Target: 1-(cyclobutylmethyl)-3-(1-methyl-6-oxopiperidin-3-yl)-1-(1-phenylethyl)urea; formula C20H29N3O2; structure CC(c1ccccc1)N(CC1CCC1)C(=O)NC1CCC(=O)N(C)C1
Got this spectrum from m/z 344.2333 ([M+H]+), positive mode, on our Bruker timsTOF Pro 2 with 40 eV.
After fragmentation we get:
* peak 77.039 4
* peak 79.055 5
* peak 98.060 6
* peak 103.055 6
* peak 105.070 100
* peak 112.076 18
* peak 129.103 18
* peak 141.067 4
